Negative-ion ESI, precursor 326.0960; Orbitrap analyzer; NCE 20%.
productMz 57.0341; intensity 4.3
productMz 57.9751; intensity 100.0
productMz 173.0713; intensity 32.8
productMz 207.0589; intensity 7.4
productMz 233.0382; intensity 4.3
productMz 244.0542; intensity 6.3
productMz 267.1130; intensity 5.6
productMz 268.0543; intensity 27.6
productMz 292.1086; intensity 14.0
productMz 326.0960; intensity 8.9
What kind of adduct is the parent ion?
[M-H]-
What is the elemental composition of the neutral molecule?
C17H17N3O2S
Fragment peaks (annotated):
268.0543 C14H10N3OS-, 267.1130 C16H15N2O2-, 244.0542 C12H10N3OS-, 233.0382 C11H9N2O2S-, 207.0589 C10H11N2OS-, 173.0713 C10H9N2O-, 57.9751 CNS-
Inferred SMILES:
C1(C(=O)Nc2ccccc2)=C(C)NC(=S)NC1c1ccc(C)o1
